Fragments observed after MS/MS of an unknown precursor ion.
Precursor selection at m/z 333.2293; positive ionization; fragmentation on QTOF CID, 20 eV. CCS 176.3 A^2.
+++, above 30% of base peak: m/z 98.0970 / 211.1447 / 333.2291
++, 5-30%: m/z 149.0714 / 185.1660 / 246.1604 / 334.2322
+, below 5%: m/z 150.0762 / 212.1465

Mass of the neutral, [M+H]+ basis: 333.2293 - 1.0073 = 332.2220 Da
The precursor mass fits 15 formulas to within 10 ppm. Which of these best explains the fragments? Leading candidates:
C11H28N10S +0.3 ppm, 62%
C18H28N4O2 +2.4 ppm, 83%
C16H33N2O3P -2.6 ppm, 62%
C13H29ClN8 +5.0 ppm, 74%
The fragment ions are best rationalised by C18H28N4O2 (delta +2.4 ppm, RDBE 7).
Which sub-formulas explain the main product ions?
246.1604 C14H20N3O+, loss of morpholine (C4H9NO)
211.1447 C11H19N2O2+, loss of C7H10N2
185.1660 C10H21N2O+, loss of C8H8N2O
149.0714 C8H9N2O+, loss of C10H20N2O
98.0970 C6H12N+, loss of C12H17N3O2
Structural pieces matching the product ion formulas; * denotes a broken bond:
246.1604 *CC1CCN(C(=O)NCc2cncc(C)c2)CC1
211.1447 *C(=O)N1CCC(CN2CCOCC2)CC1
185.1660 *N1CCC(CN2CCOCC2)CC1
149.0714 *C(=O)NCc1cncc(C)c1
It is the C18H28N4O2 compound drawn as Cc1cncc(CNC(=O)N2CCC(CN3CCOCC3)CC2)c1.
